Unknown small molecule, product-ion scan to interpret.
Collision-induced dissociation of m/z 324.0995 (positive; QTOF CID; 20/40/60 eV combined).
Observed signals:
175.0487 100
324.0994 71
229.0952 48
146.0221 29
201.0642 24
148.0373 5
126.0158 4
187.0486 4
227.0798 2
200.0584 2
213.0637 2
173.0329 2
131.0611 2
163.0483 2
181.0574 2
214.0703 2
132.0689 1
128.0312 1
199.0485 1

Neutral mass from [M+H]+: 324.0995 - 1.0073 = 323.0922 Da.
Of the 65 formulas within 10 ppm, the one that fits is C12H16F3N3O2S (+2.1 ppm, RDBE 5).
Taking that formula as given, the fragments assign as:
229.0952 C11H12F3N2+, loss of CH5NO2S
201.0642 C9H8F3N2+, loss of C3H9NO2S
187.0486 C8H6F3N2+, loss of C4H11NO2S
175.0487 C7H6F3N2+, loss of C5H11NO2S
148.0373 C6H5F3N+, loss of C6H12N2O2S
146.0221 C6H3F3N+, loss of C6H14N2O2S
Structure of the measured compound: N-{1-[5-(trifluoromethyl)pyridin-2-yl]piperidin-4-yl}methanesulfonamide, C12H16F3N3O2S, CS(=O)(=O)NC1CCN(c2ccc(C(F)(F)F)cn2)CC1.
